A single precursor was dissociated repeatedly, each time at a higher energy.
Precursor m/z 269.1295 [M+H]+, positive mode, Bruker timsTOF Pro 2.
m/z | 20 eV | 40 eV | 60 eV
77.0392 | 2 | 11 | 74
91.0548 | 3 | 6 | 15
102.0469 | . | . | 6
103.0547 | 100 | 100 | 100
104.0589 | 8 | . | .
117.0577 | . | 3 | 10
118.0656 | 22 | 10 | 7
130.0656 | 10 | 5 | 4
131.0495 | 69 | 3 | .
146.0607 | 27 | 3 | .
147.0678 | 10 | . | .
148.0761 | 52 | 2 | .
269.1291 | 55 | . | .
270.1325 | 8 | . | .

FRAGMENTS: 148.0761 C9H10NO+, 146.0607 C9H8NO+, 131.0495 C9H7O+, 118.0656 C8H8N+, 103.0547 C8H7+, 91.0548 C7H7+, 77.0392 C6H5+
FORMULA: C16H16N2O2
NAME: N-(4,5,6,7-tetrahydro-1,2-benzoxazol-3-yl)bicyclo[4.2.0]octa-1,3,5-triene-7-carboxamide
SMILES: O=C(Nc1noc2c1CCCC2)C1Cc2ccccc21
